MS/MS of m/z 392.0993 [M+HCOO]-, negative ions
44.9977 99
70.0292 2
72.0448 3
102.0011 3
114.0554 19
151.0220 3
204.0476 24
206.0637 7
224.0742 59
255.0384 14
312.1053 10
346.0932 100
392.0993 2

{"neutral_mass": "347.1014", "candidate_formulas": "C14H17F3N3O2P (+0.1 ppm), C18H21NO2S2 (-0.8 ppm), C13H16F3N5OS (-4.8 ppm); 41 CHNOPSFCl formulas within 5 ppm", "formula": "C18H21NO2S2", "smiles": "O=C(CSCc1ccccc1)NCC1(O)CCCc2sccc21", "instrument": "Orbitrap ID-X", "collision_energy": "stepped or merged NCE 15/20/60"}
